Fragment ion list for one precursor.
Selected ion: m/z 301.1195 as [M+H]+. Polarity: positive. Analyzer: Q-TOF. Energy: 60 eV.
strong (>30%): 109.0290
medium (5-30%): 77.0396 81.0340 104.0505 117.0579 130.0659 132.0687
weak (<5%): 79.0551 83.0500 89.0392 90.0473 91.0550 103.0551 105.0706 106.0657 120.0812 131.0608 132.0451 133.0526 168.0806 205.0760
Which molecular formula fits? C16H16N2O4
Enter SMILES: Cc1ccoc1C(=O)Nc1cccc(N2CCOC2=O)c1C
